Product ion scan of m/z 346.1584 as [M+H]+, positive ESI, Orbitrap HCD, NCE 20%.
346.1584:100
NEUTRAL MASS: 345.1511
CANDIDATE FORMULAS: C18H23N3O2S (+0.1 ppm), C15H27ClF3NS (+1.9 ppm), C11H23N9S2 (-1.9 ppm), C13H26F3N3S2 (-2.6 ppm), C12H26Cl2FN5O (+3.7 ppm); 29 CHNOPSFCl formulas within 5 ppm
FORMULA: C18H23N3O2S
PRECURSOR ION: C18H24N3O2S+
